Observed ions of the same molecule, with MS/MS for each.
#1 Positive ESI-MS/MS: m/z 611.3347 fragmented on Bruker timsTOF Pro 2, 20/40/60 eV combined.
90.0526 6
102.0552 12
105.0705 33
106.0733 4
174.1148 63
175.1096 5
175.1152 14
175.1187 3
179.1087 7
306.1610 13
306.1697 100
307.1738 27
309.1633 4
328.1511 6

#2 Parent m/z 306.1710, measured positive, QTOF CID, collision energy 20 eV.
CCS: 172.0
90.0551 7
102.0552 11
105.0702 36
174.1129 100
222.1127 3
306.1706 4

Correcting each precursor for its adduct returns 305.1637 from 611.3347 as [2M+H]+; 305.1637 from 306.1710 as [M+H]+.
FORMULA	C17H23NO4
FRAGMENTS	from the [M+H]+ precursor, 222.1127 C12H16NO3+; 174.1129 C8H16NO3+; 105.0702 C8H9+; 102.0552 C4H8NO2+; 90.0551 C3H8NO2+
NAME	methyl 2-[2-(2-methylphenyl)-N-(oxan-4-yl)acetamido]acetate
SMILES	N(CC(=O)OC)(C(=O)Cc1ccccc1C)C1CCOCC1
